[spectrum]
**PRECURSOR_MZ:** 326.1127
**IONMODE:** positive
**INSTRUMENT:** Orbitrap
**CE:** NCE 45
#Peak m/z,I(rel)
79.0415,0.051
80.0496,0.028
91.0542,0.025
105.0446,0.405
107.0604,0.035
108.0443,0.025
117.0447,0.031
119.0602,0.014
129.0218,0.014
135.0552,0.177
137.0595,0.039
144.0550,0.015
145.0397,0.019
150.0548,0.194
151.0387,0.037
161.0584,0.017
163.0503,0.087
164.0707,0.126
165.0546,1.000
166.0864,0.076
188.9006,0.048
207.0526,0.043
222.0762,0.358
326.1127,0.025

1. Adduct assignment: [M+H]+
2. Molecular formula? C17H15N3O4
3. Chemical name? 2,4-DIMETHOXY-N-[3-(PYRIDIN-3-YL)-1,2-OXAZOL-5-YL]BENZAMIDE
4. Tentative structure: COc1ccc(C(=O)Nc2cc(-c3cccnc3)no2)c(OC)c1
